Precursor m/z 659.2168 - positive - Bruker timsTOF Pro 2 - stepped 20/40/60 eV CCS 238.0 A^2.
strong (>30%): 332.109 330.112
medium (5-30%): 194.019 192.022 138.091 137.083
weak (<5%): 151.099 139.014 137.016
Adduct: [2M+H]+
Formula: C16H16ClN5O
Fragments: 330.112 C16H17ClN5O+; 192.022 C10H7ClNO+; 151.099 C7H11N4+; 137.083 C6H9N4+
Smiles: Cc1nnc2n1CCN(Cc1ncc(-c3ccc(Cl)cc3)o1)C2
